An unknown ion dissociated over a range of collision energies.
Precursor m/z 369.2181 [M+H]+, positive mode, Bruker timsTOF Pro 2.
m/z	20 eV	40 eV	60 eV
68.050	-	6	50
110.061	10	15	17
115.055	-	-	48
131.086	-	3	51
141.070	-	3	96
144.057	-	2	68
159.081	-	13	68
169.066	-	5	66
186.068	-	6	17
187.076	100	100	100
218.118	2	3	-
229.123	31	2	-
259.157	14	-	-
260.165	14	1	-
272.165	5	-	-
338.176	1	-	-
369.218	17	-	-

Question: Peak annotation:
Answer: 260.165 C16H22NO2+; 259.157 C16H21NO2+; 229.123 C15H17O2+; 187.076 C12H11O2+; 186.068 C12H10O2+; 169.066 C12H9O+; 159.081 C11H11O+; 144.057 C10H8O+
Question: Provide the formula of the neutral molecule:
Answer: C22H28N2O3
Question: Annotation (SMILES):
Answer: Cc1noc(C)c1CN(C)C(=O)C1CC12CCOc1ccc(C(C)C)cc12
